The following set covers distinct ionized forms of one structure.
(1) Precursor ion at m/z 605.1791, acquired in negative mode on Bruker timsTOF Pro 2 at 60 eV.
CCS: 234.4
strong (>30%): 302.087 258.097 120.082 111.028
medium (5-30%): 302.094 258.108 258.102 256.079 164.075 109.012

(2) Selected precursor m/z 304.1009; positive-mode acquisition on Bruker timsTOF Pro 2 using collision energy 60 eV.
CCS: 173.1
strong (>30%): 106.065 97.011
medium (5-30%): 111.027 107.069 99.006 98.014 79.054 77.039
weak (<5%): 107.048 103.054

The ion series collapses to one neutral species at 303.0932 from 605.1791 as [2M-H]-; 303.0936 from 304.1009 as [M+H]+.
What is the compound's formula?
C16H17NO3S
Assigned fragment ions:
from the [2M-H]- precursor, 302.087 C16H16NO3S-, 258.097 C15H16NOS-, 256.079 C15H14NOS-, 120.082 C8H10N-, 111.028 C6H7S-
Propose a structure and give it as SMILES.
O=C(O)CCc1ccc(NC(=O)CCc2ccsc2)cc1
Name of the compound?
3-{4-[3-(thiophen-3-yl)propanamido]phenyl}propanoic acid
